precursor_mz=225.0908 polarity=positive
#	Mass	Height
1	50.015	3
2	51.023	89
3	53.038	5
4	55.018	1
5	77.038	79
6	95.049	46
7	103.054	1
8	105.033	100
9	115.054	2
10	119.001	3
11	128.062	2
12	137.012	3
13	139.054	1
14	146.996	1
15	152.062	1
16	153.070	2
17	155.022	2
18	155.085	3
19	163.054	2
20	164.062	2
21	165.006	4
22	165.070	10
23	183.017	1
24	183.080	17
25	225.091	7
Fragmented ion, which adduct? [M+H]+. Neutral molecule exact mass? 224.0837. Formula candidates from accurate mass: C15H12O2 (-0.9 ppm), C10H13ClN4 (+2.9 ppm), C8H12N6S (-4.0 ppm), C10H12F4O (+4.9 ppm); 8 CHNOPSFCl formulas within 5 ppm. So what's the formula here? C15H12O2. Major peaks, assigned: 105.033 C7H5O+; 95.049 C6H7O+; 77.038 C6H5+. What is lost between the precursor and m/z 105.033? C8H8O. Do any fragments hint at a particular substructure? 105.033 = benzoyl; 77.038 = phenyl. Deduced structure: O=C(C=Cc1ccccc1O)c1ccccc1. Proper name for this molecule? 2-Hydroxychalcone. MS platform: Orbitrap ID-X, MSn scans merged into one pseudo-MS2. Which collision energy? merged NCE 15/20/40/60.
